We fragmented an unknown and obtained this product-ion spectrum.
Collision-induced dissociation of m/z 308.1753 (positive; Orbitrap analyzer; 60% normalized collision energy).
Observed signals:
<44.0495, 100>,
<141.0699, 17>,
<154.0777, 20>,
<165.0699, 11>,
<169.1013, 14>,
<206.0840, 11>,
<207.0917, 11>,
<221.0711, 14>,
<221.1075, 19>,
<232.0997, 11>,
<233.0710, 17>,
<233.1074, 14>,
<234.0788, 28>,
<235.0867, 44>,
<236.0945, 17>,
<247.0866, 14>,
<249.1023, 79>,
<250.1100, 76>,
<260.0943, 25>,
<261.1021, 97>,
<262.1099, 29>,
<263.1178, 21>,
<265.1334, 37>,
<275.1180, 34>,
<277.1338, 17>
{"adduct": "[M+H]+", "neutral_mass": "307.1685", "formula": "C19H21N3O", "groups": "aldehyde; tertiary amine; benzene ring; imidazole", "smiles": "CN1CCC(=C2c3ccccc3CCn3c(C=O)cnc32)CC1", "name": "Alcaftadine"}
